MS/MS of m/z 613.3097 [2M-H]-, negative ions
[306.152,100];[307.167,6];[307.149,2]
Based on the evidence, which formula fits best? C17H22FNO3
Fragment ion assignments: 306.152 C17H21FNO3-
Instrument: Bruker timsTOF Pro 2
Which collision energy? 20 eV
CCS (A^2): 242.1
